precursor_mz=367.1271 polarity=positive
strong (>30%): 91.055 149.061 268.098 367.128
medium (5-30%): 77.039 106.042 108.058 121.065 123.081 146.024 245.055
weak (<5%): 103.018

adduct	[M+H]+
neutral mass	366.1191
formula	C18H17F3N2O3
fragments	268.098 C16H14NO3+; 245.055 C10H8F3N2O2+; 103.018 C7H3O+
smiles	COc1cc(C(=O)Nc2cccc(C(=O)NCC(F)(F)F)c2)ccc1C
instrument	Bruker timsTOF Pro 2
collision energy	20/40/60 eV combined
ccs	197.7
